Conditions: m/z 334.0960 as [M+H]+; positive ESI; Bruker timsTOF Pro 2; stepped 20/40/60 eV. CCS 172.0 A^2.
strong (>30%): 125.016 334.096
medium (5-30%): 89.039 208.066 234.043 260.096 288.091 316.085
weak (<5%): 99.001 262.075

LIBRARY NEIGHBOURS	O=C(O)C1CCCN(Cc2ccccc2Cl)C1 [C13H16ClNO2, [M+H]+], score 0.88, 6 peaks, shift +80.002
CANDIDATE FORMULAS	C16H16ClN3O3 (+2.1 ppm), C12H20ClF3NO2P (+4.5 ppm), C11H16FN5O4S (-5.9 ppm); 76 CHNOPSFCl formulas within 10 ppm
FORMULA	C16H16ClN3O3
FRAGMENTS	316.085 C16H15ClN3O2+, 234.043 C11H9ClN3O+, 125.016 C7H6Cl+
RDBE	10
SMILES	O=C(O)C1CCC1C(=O)Nc1nccn1Cc1ccccc1Cl
